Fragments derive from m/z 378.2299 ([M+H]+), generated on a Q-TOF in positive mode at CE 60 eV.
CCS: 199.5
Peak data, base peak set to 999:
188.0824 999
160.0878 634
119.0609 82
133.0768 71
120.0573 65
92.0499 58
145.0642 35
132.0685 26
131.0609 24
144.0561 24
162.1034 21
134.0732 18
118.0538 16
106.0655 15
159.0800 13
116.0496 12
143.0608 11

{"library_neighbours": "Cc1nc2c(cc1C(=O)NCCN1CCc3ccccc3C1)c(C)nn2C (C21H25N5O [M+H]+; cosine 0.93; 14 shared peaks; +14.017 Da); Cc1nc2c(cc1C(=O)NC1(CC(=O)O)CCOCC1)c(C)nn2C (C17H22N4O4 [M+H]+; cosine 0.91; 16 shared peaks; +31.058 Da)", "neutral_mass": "377.2216", "formula": "C22H27N5O", "precursor_ion": "C22H28N5O+", "fragments": "188.0824 C10H10N3O+; 160.0878 C9H10N3+", "smiles": "Cc1nc2c(cc1C(=O)NCC(C)N1CCc3ccccc3C1)c(C)nn2C", "name": "1,3,6-trimethyl-N-[2-(1,2,3,4-tetrahydroisoquinolin-2-yl)propyl]-1H-pyrazolo[3,4-b]pyridine-5-carboxamide"}
